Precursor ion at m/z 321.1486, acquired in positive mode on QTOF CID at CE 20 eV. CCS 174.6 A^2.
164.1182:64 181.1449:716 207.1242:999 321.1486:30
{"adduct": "[M+H]+", "candidate_formulas": "C13H21F5O3 (+0.7 ppm), C14H20N6OS (-1.9 ppm), C14H25FN2OS2 (+6.5 ppm), C14H25O6P (+7.6 ppm), C8H22F2N6O3S (-9.0 ppm); 44 CHNOPSFCl formulas within 10 ppm", "formula": "C14H20N6OS", "precursor_ion": "C14H21N6OS+", "fragments": "207.1242 C10H15N4O+; 181.1449 C9H17N4+; 164.1182 C9H14N3+", "smiles": "Cc1csc(NC(=O)NCCCc2nnc3n2CCCC3)n1", "name": "3-(4-methyl-1,3-thiazol-2-yl)-1-(3-{5H,6H,7H,8H-[1,2,4]triazolo[4,3-a]pyridin-3-yl}propyl)urea"}
